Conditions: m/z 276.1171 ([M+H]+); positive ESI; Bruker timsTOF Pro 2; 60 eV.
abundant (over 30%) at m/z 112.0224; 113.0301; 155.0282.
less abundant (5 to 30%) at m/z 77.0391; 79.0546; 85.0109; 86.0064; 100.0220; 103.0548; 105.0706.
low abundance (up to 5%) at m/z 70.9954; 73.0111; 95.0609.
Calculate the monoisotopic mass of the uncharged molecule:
275.1092
Formula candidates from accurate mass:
C14H17N3OS (+2.1 ppm), C16H18ClNO (+7.7 ppm), C7H14FN9S (+7.8 ppm); 25 CHNOPSFCl formulas within 10 ppm
What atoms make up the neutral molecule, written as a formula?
C14H17N3OS
Annotated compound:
3-[(4-methyl-1,3-thiazol-5-yl)methyl]-1-[(4-methylphenyl)methyl]urea
What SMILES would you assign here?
Cc1ccc(CNC(=O)NCc2scnc2C)cc1
